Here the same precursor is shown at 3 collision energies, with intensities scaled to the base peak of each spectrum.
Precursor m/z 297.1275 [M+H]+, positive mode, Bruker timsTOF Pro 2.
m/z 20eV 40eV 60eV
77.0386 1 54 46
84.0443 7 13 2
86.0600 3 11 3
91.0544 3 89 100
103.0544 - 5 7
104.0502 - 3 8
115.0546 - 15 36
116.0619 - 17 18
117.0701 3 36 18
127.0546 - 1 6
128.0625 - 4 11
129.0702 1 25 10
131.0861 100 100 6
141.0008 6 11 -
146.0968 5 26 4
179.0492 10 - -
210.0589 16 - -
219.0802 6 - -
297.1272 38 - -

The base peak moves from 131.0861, C10H11+, at the lowest energy to 91.0544, C7H7+, at the highest.
1. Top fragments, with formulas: 210.0589 C10H12NO2S+, 146.0968 C10H12N+, 131.0861 C10H11+, 129.0702 C10H9+, 128.0625 C10H8+, 117.0701 C9H9+, 116.0619 C9H8+, 115.0546 C9H7+
2. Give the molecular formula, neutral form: C14H20N2O3S
3. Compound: 4-[(2-phenylpyrrolidin-1-yl)sulfonyl]morpholine
4. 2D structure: O=S(=O)(N1CCOCC1)N1CCCC1c1ccccc1
